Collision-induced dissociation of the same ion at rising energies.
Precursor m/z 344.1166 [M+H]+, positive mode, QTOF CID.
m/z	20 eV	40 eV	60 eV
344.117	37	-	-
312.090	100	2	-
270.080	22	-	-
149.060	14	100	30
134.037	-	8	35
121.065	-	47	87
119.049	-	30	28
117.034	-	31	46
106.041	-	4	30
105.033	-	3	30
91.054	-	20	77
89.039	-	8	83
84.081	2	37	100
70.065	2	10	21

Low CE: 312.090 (C14H18NO5S+) most intense. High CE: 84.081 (C5H10N+) most intense.
1. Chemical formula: C15H21NO6S
2. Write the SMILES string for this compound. COC(=O)c1ccc(C)c(S(=O)(=O)N2CC(CO)OCC2C)c1
